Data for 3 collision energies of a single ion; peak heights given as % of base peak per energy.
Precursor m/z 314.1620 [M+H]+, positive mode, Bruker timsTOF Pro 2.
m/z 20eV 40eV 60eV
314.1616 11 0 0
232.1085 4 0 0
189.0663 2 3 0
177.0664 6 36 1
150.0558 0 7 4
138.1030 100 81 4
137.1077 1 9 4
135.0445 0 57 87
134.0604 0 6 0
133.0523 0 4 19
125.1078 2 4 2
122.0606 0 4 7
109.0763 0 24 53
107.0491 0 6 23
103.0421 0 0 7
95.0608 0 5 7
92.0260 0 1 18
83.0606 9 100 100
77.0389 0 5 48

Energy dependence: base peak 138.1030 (C7H12N3+) at low CE -> 83.0606 (C4H7N2+) at high CE.
- Fragment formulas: 177.0664 C9H9N2O2+; 138.1030 C7H12N3+; 109.0763 C6H9N2+; 107.0491 C7H7O+; 92.0260 C4H2N3+; 83.0606 C4H7N2+; 77.0389 C6H5+
- Formula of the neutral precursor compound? C16H19N5O2
- Tentative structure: COc1ccc(-c2nnc(CNCCn3cc(C)cn3)o2)cc1
